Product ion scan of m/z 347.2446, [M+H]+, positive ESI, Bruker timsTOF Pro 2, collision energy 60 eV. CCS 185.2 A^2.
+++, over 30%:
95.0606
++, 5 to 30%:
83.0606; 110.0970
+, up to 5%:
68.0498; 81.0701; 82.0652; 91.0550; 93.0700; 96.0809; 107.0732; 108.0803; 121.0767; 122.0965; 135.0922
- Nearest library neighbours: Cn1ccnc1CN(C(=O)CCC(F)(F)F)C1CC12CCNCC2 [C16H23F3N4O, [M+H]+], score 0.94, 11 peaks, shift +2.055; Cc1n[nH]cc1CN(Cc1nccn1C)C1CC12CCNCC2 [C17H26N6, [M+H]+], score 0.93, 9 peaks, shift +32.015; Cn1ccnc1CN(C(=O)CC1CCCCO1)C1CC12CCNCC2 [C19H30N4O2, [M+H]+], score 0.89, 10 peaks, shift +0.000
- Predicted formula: C19H30N4O2
- Which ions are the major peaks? 110.0970 C7H12N+; 95.0606 C5H7N2+; 83.0606 C4H7N2+
- Structural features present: amide; secondary amine; piperidine; imidazole
- Proposed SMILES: Cn1ccnc1CN(C(=O)CCOCC1CC1)C1CC12CCNCC2
